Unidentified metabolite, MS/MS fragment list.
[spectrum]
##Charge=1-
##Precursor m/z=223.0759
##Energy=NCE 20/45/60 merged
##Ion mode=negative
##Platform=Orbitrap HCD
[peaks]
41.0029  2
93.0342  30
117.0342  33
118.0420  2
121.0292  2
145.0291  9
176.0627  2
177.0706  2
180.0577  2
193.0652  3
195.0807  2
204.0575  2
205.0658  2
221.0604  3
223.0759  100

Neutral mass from [M-H]-: 223.0759 + 1.0073 = 224.0832 Da.
Candidates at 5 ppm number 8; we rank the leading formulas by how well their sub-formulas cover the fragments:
C15H12O2 -2.5 ppm, 100%
C6H14FN4O2P -3.0 ppm, 100%
C5H10F2N6O2 -0.7 ppm, 96%
C8H9FN6O +4.4 ppm, 73%
Coverage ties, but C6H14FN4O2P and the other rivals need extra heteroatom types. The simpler C15H12O2 is right (-2.5 ppm; RDBE 10).
How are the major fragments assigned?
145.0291 C9H5O2-, loss of benzene (C6H6)
117.0342 C8H5O-, loss of C7H6O
93.0342 C6H5O-, loss of C9H6O
Identification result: 4-Hydroxychalcone (C15H12O2) with SMILES O=C(C=Cc1ccc(O)cc1)c1ccccc1.
